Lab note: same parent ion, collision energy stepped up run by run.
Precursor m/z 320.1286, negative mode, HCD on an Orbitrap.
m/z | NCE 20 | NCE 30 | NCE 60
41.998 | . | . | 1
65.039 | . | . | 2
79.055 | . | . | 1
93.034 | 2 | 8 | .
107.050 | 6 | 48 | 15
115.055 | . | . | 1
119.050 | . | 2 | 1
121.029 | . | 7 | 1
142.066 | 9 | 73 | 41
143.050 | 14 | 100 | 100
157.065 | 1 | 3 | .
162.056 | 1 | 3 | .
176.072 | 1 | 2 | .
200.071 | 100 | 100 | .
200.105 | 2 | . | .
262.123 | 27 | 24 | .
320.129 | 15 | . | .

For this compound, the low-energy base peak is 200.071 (C12H10NO2-) and the high-energy base peak is 143.050 (C10H7O-).
adduct	[M-H]-
fragments	200.071 C12H10NO2-; 143.050 C10H7O-; 142.066 C10H8N-; 107.050 C7H7O-
formula	C20H19NO3
smiles	O=C(COc1ccc2ccccc2c1)NCCc1cccc(O)c1
